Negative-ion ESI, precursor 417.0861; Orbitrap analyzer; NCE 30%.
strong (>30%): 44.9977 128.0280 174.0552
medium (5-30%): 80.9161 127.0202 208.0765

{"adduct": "[M+HCOO]-", "neutral_mass": "372.0877", "formula": "C19H17ClN2O4", "precursor_ion": "C20H18ClN2O6-", "smiles": "c1ccc(-c2cc(CNC(=O)c3cc(Cl)ccc3OC)no2)cc1OC"}
